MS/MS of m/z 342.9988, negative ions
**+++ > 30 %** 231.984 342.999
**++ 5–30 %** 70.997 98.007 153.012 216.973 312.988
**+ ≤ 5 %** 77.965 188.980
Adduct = [M-H]-
Formula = C13H13ClN2O3S2
Groups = sulfonamide, benzene ring, thiazole, aryl chloride
Smiles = Cc1ncsc1CNS(=O)(=O)c1cc(Cl)cc2c1OCC2
Instrument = Bruker timsTOF Pro 2
Collision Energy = stepped 20/40/60 eV
Ccs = 171.9
